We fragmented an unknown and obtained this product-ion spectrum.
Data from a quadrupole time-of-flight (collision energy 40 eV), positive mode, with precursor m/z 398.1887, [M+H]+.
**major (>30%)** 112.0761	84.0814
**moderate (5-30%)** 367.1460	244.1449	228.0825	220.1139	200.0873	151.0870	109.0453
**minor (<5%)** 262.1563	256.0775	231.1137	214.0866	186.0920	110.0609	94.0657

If [M+H]+ is correct, the neutral compound is 398.1887 - 1.0073 = 397.1814 Da.
Accurate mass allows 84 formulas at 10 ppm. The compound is C22H24FN3O3 (+3.2 ppm, 12 rings plus double bonds).
Taking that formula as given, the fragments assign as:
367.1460 C21H20FN2O3+, loss of methylamine (CH5N)
151.0870 C8H11N2O+, loss of C14H14FNO2
112.0761 C6H10NO+, loss of C16H15FN2O2
109.0453 C7H6F+, loss of C15H19N3O3; fluorobenzyl
84.0814 C5H10N+, loss of C17H15FN2O3; tetrahydropyridinium (piperidine type)
Substructure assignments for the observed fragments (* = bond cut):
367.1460 *C(=O)c1cccc(NC(=O)C2CCCN(C(=O)Cc3ccc(F)cc3)C2)c1
151.0870 *Nc1cccc(C(=O)NC)c1
109.0453 *Cc1ccc(F)cc1
84.0814 *C1CCCN(*)C1
This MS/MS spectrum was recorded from CNC(=O)c1cccc(NC(=O)C2CCCN(C(=O)Cc3ccc(F)cc3)C2)c1, which has the formula C22H24FN3O3.
